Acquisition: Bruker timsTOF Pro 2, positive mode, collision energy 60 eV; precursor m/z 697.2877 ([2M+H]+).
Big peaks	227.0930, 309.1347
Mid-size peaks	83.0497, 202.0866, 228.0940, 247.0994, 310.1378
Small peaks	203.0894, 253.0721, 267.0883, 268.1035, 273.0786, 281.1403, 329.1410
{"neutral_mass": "348.1398", "formula": "C17H18F2N4O2", "smiles": "Cc1[nH]nc(C(F)F)c1NC(=O)c1cccc(NC(=O)C2CC2C)c1"}
